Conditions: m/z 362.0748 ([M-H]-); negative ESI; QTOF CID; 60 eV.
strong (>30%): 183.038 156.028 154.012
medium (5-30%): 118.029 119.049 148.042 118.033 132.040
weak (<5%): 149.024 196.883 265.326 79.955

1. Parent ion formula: C17H11F3N3O3-
2. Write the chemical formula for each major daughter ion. 183.038 C8H5F2N2O-; 118.029 C7H4NO-
3. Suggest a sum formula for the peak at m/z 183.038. C8H5F2N2O-
4. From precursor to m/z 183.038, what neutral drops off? C9H6FNO2
5. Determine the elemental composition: C17H12F3N3O3
6. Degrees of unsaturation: 12
7. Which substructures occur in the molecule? amide; benzene ring; aryl fluoride
8. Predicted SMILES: O=C(Cc1noc2ccccc12)NCC(=O)Nc1ccc(F)c(F)c1F
